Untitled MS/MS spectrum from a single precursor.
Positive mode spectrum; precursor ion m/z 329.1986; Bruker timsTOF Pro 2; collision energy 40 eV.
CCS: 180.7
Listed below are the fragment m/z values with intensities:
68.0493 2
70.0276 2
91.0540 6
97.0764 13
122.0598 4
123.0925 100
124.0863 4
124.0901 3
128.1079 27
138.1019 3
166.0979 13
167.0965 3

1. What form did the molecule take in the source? [M+H]+
2. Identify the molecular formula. C18H24N4O2
3. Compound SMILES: c1(C(C)NC(=O)NCc2ccccc2OCC=C)cn(C)nc1C
